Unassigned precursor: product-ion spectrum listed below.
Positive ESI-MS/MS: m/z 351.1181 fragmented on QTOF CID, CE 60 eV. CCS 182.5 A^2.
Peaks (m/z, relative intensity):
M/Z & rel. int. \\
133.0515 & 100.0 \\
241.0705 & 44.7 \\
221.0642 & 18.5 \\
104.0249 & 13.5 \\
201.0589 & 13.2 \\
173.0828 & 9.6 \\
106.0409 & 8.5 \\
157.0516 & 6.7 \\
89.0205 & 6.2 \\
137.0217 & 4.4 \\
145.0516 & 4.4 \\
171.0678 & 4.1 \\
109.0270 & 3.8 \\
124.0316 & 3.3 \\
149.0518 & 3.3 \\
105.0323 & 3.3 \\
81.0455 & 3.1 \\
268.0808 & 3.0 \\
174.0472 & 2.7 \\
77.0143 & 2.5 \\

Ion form [M+H]+; neutral M computed as 351.1181 - 1.0073 = 350.1108.
Formula: C15H13F3N6O, +1.5 ppm, RDBE 11 (one of 104 candidates at 10 ppm).
Explained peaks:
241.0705 C10H8F3N4+, loss of C5H6N2O
109.0270 C4H4F3+, loss of C11H10N6O
89.0205 C4H3F2+, loss of C11H11FN6O
Fragment-to-structure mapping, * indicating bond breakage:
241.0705 *C1(C(F)(F)F)CCN(c2ccnc(C#N)n2)C1
We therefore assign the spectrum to N#Cc1nccc(N2CCC(c3nc(C4CC4)no3)(C(F)(F)F)C2)n1, a compound of formula C15H13F3N6O.
